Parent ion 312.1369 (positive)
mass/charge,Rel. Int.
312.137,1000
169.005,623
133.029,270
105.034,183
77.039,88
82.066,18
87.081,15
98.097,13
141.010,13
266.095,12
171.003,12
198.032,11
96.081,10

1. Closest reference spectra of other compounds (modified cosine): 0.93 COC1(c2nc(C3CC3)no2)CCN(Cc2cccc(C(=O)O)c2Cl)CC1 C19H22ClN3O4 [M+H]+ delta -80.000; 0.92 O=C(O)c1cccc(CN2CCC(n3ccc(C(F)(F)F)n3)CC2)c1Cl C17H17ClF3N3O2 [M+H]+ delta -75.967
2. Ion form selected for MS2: [M+H]+
3. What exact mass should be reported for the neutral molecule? 311.1288
4. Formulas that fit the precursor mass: C13H23ClFNO4 (-1.1 ppm), C16H22ClNO3 (+2.6 ppm), C22H17NO (-4.5 ppm), C12H26NO4PS (-7.7 ppm); 34 CHNOPSFCl formulas within 10 ppm
5. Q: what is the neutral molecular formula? C16H22ClNO3
6. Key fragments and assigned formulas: 169.005 C8H6ClO2+, 133.029 C8H5O2+, 105.034 C7H5O+
7. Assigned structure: CCOC1(C)CCN(Cc2cccc(C(=O)O)c2Cl)CC1
8. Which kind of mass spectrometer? Bruker timsTOF Pro 2
9. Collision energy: 20/40/60 eV combined
10. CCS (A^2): 174.2
